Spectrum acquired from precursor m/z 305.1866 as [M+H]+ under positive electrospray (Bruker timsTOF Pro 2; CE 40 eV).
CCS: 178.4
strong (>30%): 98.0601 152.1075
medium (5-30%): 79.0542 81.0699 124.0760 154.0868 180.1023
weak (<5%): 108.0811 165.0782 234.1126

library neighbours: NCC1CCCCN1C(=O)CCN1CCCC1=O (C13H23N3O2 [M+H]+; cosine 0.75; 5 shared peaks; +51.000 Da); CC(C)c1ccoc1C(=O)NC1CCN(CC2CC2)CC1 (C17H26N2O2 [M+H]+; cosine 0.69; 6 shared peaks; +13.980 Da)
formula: C17H24N2O3
precursor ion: C17H25N2O3+
fragments: 180.1023 C10H14NO2+; 154.0868 C8H12NO2+; 152.1075 C9H14NO+; 98.0601 C5H8NO+; 81.0699 C6H9+
smiles: COc1cc(NCCNC(=O)C2CC=CCC2)cc(OC)c1
